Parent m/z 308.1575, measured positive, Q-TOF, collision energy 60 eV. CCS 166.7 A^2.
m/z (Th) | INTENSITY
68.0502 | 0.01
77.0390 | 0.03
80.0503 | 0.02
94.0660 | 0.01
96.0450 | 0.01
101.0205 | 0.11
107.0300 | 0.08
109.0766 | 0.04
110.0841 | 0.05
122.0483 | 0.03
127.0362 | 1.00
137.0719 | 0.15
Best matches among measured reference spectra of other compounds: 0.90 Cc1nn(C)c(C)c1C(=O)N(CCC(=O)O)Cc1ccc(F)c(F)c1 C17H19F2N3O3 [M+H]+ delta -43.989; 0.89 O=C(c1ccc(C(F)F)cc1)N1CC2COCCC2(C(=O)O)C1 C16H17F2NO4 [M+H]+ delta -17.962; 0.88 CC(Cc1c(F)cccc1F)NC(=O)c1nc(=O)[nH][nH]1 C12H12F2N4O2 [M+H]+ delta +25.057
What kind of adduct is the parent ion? [M+H]+
Based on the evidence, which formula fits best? C16H19F2N3O
Which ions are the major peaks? 137.0719 C7H9N2O+; 127.0362 C7H5F2+; 110.0841 C6H10N2+; 109.0766 C6H9N2+
Unsaturation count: 8
Structural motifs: amide; benzene ring; pyrazole; aryl fluoride
Elucidated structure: CCN(Cc1c(F)cccc1F)C(=O)c1c(C)nn(C)c1C
